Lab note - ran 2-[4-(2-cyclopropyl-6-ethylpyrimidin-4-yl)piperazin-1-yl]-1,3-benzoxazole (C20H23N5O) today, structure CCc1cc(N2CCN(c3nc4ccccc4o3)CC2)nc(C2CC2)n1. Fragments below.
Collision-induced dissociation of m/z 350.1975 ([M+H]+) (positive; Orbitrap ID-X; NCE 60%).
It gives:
strong, over 30% | 187.086 [C11H11N2O+]; 190.134 [C11H16N3+]
medium, 5 to 30% | 68.049 [C4H6N+]; 94.065; 123.091; 147.091 [C9H11N2+]; 161.071 [C9H9N2O+]; 161.094 [C9H11N3+]; 162.115 [C10H14N2+]; 163.123 [C10H15N2+]; 175.110 [C10H13N3+]; 216.149 [C13H18N3+]
